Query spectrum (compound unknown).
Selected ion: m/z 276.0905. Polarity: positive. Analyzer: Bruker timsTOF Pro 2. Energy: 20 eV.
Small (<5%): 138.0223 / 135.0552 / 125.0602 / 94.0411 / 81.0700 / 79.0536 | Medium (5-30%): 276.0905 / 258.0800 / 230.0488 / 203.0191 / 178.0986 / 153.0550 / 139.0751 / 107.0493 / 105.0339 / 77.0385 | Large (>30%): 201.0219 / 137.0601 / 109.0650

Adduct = [M+H]+
Precursor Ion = C11H18NO5S+
Fragments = 258.0800 C11H16NO4S+, 230.0488 C9H12NO4S+, 201.0219 C8H9O4S+, 139.0751 C8H11O2+, 137.0601 C8H9O2+, 109.0650 C7H9O+, 107.0493 C7H7O+, 77.0385 C6H5+
Diagnostic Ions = 77.0385 = phenyl
Formula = C11H17NO5S
Rdbe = 4
Smiles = COc1ccc(OC)c(S(=O)(=O)NCCCO)c1
